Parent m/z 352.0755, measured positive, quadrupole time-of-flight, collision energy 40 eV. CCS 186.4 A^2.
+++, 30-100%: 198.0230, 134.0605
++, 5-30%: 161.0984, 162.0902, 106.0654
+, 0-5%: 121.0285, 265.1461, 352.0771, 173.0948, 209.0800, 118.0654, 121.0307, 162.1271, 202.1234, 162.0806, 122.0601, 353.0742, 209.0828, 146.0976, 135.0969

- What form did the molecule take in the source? [M+Na]+
- Any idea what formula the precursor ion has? C15H20ClNNaO3S+
- Peak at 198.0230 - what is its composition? C8H8NO3S+
- Which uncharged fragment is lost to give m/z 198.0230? C7H12ClNa
- Based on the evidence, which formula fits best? C15H20ClNO3S
- Double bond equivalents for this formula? 6
- What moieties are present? amide; benzene ring; piperidine; aryl chloride
- Best-matching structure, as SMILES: O=S(=O)(CC(=O)N1CC(C)CC(C)C1)c1cccc(Cl)c1
